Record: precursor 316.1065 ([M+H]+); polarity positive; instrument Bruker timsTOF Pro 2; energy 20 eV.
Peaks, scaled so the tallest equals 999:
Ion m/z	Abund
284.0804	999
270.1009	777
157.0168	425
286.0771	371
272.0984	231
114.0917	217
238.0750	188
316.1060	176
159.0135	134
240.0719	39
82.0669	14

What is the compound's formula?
C13H18ClN3O4
Give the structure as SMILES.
COCC1(C(=O)O)CCCN1C(=O)c1nn(C)c(C)c1Cl
